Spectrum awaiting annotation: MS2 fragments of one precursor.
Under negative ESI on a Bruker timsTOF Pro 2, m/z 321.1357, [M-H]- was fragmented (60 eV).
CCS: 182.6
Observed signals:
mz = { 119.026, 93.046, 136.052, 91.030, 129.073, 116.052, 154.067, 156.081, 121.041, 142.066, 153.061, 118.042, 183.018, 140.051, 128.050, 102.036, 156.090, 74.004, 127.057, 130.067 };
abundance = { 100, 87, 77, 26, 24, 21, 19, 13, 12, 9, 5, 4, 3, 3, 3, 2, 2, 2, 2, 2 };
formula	C18H18N4O2
groups	amide, urea, benzene ring, pyridine
smiles	NC(=O)c1ccc(NC(=O)N2Cc3ccccc3C3(CC3)C2)cn1
